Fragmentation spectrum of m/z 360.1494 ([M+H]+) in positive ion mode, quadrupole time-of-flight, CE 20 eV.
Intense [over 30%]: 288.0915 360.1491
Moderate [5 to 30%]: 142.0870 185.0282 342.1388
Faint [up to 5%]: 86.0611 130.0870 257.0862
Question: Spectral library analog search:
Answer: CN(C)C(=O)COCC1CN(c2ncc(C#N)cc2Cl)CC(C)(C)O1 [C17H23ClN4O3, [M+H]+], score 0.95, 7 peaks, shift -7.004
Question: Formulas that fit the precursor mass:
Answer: C13H26FNO7S (+2.0 ppm), C16H23ClFN3O3 (+2.6 ppm), C14H25ClF3N3S (+3.2 ppm); 71 CHNOPSFCl formulas within 10 ppm
Question: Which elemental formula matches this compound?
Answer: C16H23ClFN3O3
Question: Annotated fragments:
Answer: 342.1388 C16H22ClFN3O2+; 288.0915 C12H16ClFN3O2+; 185.0282 C8H7ClFN2+
Question: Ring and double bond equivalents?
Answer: 6
Question: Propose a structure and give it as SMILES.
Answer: CN(C)C(=O)COCC1CN(c2ncc(Cl)cc2F)CC(C)(C)O1
